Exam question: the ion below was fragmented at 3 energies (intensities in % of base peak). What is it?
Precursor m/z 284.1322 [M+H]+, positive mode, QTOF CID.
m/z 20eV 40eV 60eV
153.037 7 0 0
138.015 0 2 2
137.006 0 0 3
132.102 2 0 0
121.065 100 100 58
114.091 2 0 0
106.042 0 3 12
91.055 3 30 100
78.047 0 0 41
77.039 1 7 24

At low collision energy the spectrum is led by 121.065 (C8H9O+); at high energy, 91.055 (C7H7+) takes over.
formula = C14H21NO3S
smiles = CCCNC(=O)C(C)S(=O)Cc1cccc(OC)c1
